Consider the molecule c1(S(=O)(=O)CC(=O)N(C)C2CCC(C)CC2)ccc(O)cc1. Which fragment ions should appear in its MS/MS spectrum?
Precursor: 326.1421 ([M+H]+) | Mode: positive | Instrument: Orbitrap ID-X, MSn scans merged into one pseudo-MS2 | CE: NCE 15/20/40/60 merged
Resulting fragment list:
230.048 (100) (C9H12NO4S+)
156.995 (40) (C6H5O3S+)
65.039 (32) (C5H5+)
111.044 (26)
212.038 (25) (C9H10NO3S+)
55.054 (22) (C4H7+)
326.142 (13) (C16H24NO4S+)
